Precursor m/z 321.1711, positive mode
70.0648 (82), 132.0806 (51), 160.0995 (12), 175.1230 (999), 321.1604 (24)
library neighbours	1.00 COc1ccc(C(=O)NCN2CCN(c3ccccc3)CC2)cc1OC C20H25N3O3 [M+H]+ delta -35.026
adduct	[M+H]+
neutral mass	320.1637
formula	C19H20N4O
precursor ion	C19H21N4O+
fragments	175.1230 C11H15N2+, 132.0806 C9H10N+, 70.0648 C4H8N+
smiles	c1ccc(N2CCN(Cc3nnc(-c4ccccc4)o3)CC2)cc1
instrument	Orbitrap ID-X
collision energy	NCE 30
